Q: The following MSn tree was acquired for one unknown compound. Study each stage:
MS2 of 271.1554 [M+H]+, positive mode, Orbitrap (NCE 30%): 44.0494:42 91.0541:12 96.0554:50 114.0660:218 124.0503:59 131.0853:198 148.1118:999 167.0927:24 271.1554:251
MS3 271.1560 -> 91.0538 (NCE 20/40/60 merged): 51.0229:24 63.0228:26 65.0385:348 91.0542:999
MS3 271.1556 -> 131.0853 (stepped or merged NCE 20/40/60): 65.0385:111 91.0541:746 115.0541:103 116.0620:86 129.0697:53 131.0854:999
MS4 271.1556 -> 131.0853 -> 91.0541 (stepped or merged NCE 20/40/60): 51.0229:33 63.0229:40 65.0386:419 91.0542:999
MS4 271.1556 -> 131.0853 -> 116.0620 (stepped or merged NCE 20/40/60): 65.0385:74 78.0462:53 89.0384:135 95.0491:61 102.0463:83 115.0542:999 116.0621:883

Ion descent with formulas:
C15H19N4O+ -(C8H12N4O)-> C7H7+
C15H19N4O+ -(C5H8N4O)-> C10H11+ -(C3H4)-> C7H7+
C15H19N4O+ -(C5H8N4O)-> C10H11+ -(CH3)-> C9H8+
{"formula": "C15H18N4O", "smiles": "Cc1nc(CC(=O)N2Cc3ccccc3CC2C)n[nH]1"}
